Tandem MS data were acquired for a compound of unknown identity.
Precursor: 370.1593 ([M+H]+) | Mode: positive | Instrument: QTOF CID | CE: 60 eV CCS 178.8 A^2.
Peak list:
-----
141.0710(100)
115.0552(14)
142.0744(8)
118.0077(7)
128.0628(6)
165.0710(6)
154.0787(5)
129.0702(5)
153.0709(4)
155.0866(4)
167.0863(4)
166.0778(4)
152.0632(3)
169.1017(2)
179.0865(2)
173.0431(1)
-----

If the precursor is [M+H]+, then M = 370.1593 - 1.0073 = 369.1520 Da.
75 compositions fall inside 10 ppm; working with C20H23N3O2S (+2.5 ppm; RDBE 11).
Peak-by-peak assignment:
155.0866 C12H11+, loss of C8H13N3O2S
154.0787 C12H10+, loss of C8H14N3O2S
153.0709 C12H9+, loss of C8H15N3O2S
141.0710 C11H9+, loss of C9H15N3O2S
129.0702 C10H9+, loss of C10H15N3O2S
128.0628 C10H8+, loss of C10H16N3O2S
118.0077 C2H4N3OS+, loss of C18H20O
Substructure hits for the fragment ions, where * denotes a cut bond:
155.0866 *CCc1cccc2ccccc12
154.0787 *CCc1cccc2ccccc12
153.0709 *CCc1cccc2ccccc12
141.0710 *Cc1cccc2ccccc12
Which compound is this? 3-{[3-(naphthalen-1-yl)propyl]sulfanyl}-4-[(oxolan-2-yl)methyl]-4,5-dihydro-1H-1,2,4-triazol-5-one, C20H23N3O2S, SMILES c1ccc2c(CCCSc3n[nH]c(=O)n3CC3CCCO3)cccc2c1.
